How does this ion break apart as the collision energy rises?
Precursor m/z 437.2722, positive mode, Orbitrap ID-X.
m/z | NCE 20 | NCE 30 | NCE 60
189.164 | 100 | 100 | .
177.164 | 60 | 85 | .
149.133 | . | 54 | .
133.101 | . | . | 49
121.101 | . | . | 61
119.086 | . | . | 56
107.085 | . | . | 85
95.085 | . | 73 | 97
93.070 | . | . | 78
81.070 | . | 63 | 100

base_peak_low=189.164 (C14H21+); base_peak_high=81.070 (C6H9+)
1. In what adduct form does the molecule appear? [M+H-2H2O]+
2. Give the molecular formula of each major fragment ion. 189.164 C14H21+; 177.164 C13H21+; 149.133 C11H17+; 133.101 C10H13+; 121.101 C9H13+; 119.086 C9H11+; 107.085 C8H11+; 95.085 C7H11+
3. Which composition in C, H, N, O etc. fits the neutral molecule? C25H44O6S
4. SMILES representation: CCC1C(O)C2C3CCC(C(C)CCOS(=O)(=O)O)C3(C)CCC2C2(C)CCC(O)CC12
